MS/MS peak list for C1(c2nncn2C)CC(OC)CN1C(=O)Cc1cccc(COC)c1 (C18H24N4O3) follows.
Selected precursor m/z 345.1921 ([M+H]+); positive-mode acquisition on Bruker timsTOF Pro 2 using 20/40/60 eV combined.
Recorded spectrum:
strong (>30%): 313.167 [C17H21N4O2+] 345.193 [C18H25N4O3+]
medium (5-30%): 84.057 [C3H6N3+] 100.077 [C5H10NO+] 105.071 [C8H9+] 170.098 [C12H12N+] 198.093 [C13H12NO+] 281.141 [C16H17N4O+]
weak (<5%): 68.051 [C4H6N+] 131.050 [C9H7O+] 183.125 [C8H15N4O+]
CCS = 251.7
